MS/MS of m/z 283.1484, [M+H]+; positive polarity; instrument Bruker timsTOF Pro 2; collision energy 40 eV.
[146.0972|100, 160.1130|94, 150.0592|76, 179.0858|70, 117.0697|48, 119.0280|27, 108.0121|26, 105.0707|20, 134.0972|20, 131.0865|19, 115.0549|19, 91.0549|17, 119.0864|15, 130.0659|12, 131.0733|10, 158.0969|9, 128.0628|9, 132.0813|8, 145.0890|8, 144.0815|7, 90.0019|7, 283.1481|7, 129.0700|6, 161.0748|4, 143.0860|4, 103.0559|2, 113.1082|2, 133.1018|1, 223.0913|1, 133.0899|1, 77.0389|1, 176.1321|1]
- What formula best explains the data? C14H22N2O2S
- Fragment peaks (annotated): 160.1130 C11H14N+, 150.0592 C5H12NO2S+, 146.0972 C10H12N+
- Present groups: tertiary amine; sulfonamide; benzene ring
- Propose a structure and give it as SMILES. C1Cc2ccccc2CN1CCNS(=O)(=O)CCC
